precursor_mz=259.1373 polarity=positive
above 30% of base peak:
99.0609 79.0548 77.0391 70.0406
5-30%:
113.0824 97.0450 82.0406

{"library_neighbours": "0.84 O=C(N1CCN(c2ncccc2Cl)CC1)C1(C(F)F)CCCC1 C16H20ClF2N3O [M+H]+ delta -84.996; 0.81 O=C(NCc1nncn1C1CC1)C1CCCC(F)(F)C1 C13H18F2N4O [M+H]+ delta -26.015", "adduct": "[M+H]+", "formula": "C11H16F2N4O", "smiles": "FC1(F)CCC(C(=O)N(C)Cc2ncn[nH]2)CC1", "instrument": "Bruker timsTOF Pro 2", "collision_energy": "60 eV", "ccs": "162.2"}
